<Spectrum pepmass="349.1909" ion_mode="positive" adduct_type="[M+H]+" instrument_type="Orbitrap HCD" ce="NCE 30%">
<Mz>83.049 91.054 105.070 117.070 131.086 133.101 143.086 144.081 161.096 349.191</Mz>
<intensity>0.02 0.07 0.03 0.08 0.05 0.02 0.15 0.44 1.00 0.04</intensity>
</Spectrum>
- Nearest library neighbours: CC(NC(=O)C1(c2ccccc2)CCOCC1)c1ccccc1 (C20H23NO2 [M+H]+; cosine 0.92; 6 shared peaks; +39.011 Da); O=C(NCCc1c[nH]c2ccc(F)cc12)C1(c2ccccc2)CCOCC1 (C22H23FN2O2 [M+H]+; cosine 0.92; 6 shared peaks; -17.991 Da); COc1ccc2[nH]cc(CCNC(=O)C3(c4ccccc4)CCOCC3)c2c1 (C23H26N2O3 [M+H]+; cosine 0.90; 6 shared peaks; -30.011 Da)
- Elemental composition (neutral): C22H24N2O2
- Assigned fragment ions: 161.096 C11H13O+, 144.081 C10H10N+, 143.086 C11H11+
- Which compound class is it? Indoles and derivatives / Indoles
- Which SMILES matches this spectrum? O=C(NCCc1c[nH]c2ccccc12)C1(c2ccccc2)CCOCC1
